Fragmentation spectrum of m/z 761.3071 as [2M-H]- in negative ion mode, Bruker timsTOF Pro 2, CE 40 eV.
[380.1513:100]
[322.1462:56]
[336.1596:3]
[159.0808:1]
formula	C22H23NO5
precursor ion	C44H45N2O10-
fragments	380.1513 C22H22NO5-, 322.1462 C20H20NO3-
rdbe	12
smiles	Cc1ccc(C)c2c(C)c(C(=O)NCCc3ccc(OCC(=O)O)cc3)oc12
